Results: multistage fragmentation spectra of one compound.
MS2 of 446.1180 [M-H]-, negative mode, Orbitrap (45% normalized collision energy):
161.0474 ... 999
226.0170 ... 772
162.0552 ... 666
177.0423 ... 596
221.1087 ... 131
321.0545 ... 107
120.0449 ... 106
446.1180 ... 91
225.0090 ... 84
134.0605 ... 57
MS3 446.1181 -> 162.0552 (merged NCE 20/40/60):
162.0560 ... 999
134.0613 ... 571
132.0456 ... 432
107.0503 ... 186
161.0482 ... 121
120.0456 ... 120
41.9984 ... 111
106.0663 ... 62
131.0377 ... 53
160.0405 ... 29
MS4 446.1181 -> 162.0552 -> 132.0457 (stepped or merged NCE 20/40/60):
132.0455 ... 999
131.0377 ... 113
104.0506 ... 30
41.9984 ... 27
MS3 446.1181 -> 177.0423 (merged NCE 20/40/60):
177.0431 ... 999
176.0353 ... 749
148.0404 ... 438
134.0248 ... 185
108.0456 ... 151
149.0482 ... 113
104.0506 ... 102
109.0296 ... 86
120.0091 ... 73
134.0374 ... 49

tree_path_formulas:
C21H21FN3O5S- -(C12H13FN2O3S)-> C9H8NO2- -(CH2O)-> C8H6NO-
1. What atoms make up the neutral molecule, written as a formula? C21H22FN3O5S
2. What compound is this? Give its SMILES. Cc1ccc(NC(=O)C2CCCN2S(=O)(=O)c2cc3c(cc2C)NC(=O)CO3)cc1F
